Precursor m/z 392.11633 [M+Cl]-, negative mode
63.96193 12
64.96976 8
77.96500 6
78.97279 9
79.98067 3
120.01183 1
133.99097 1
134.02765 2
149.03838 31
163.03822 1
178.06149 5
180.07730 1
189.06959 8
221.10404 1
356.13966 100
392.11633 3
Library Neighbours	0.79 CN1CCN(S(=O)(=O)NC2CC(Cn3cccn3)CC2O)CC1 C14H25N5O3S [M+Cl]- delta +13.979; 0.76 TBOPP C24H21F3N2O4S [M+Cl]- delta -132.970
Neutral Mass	357.1471
Formula	C14H23N5O4S
Fragments	356.13966 C14H22N5O4S-, 189.06959 C7H13N2O2S-, 178.06149 C8H8N3O2-, 149.03838 C4H9N2O2S-, 78.97279 HNO2S-, 77.96500 NO2S-, 64.96976 HO2S-, 63.96193 O2S-
Rdbe	6
Smiles	Cn1c(N2CCC(NS(=O)(=O)N3CCCC3)C2)cc(=O)n(C)c1=O
Instrument	Orbitrap ID-X
Collision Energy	NCE 15/20/60 merged
